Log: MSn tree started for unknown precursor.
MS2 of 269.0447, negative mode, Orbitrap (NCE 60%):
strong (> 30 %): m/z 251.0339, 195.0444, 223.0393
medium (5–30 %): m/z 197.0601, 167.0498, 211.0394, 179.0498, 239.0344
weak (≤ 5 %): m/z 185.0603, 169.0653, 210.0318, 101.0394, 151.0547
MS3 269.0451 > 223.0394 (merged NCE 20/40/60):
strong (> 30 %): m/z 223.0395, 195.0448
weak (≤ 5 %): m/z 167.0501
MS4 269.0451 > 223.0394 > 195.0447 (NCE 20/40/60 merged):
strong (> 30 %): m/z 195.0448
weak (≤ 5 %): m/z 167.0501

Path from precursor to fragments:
C15H9O5- -(CH2O2)-> C14H7O3- -(CO)-> C13H7O2-
1. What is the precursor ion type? [M-H]-
2. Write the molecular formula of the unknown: C15H10O5
3. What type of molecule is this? Anthraquinones
4. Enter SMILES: C(O)c1c(O)cc2c(c1O)C(=O)c1ccccc1C2=O
5. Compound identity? Lucidin
